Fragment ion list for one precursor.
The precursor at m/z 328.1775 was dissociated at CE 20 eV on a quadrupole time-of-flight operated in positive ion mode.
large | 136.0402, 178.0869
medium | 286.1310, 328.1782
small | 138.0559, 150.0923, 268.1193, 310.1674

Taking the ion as [M+H]+, the neutral mass is 328.1775 - 1.0073 = 327.1702 Da.
30 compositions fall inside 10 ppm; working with C17H21N5O2 (+2.1 ppm; RDBE 10).
The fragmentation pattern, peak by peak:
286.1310 C14H16N5O2+, loss of propene (C3H6)
178.0869 C10H12NO2+, loss of C7H10N4
136.0402 C7H6NO2+, loss of C10H16N4
Rough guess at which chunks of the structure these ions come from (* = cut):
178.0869 *C(=O)c1ccc(C)nc1OCCC
136.0402 *Oc1nc(C)ccc1C(*)=O
It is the C17H21N5O2 compound drawn as CCCOc1nc(C)ccc1C(=O)Nc1nn(C(C)C)cc1C#N.
